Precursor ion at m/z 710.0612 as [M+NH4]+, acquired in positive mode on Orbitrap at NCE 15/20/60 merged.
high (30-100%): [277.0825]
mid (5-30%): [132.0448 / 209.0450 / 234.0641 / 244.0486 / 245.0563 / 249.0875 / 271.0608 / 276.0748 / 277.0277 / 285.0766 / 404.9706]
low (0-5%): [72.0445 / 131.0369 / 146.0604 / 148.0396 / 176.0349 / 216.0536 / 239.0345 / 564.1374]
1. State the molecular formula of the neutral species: C28H24N2O11S4
2. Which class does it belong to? Benzene and substituted derivatives / Diphenylethers
3. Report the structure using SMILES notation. COc1ccc(C(=O)OC2C=COC=C3C2N2C(=O)C4(OC)SSSSC2(C(=O)N4C)C3O)cc1Oc1cc(C=O)ccc1O
